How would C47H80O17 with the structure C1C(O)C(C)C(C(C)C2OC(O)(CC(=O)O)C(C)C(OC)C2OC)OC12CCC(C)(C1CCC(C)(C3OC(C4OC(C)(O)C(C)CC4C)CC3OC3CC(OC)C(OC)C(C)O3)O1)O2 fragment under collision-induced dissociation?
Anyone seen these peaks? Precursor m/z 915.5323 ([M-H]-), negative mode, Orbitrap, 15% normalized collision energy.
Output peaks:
# above 30% of base peak
112.053 125.060 127.076 613.360
# 5-30%
585.364 711.436
